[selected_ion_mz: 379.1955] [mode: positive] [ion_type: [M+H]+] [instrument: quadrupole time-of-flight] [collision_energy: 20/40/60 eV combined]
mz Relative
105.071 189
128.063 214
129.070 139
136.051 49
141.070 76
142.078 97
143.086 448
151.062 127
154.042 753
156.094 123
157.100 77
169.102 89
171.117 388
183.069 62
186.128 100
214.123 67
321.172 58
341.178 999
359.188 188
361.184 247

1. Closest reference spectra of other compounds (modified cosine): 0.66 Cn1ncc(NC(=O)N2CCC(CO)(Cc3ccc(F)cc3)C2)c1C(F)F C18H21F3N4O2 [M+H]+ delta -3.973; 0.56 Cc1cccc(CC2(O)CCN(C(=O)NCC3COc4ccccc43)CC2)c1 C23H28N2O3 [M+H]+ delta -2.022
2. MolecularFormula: C19H24F2N4O2
3. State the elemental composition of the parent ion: C19H25F2N4O2+
4. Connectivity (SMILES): Cc1cccc(CC2(O)CCN(C(=O)Nc3cnn(C)c3C(F)F)CC2)c1
